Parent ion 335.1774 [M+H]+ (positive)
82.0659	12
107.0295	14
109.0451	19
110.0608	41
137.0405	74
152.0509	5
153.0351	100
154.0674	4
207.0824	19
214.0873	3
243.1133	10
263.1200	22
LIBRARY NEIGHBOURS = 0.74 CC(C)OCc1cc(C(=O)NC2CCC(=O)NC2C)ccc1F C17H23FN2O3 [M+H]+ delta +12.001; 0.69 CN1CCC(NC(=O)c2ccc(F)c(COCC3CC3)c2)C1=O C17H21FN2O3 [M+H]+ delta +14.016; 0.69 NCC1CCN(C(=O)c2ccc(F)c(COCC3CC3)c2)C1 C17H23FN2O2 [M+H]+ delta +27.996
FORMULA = C18H23FN2O3
GROUPS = amide; lactam; benzene ring; aryl fluoride
SMILES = O=C1CCC(CCNC(=O)c2ccc(F)c(COCC3CC3)c2)N1
INSTRUMENT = Bruker timsTOF Pro 2
COLLISION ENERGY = 40 eV
CCS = 185.2
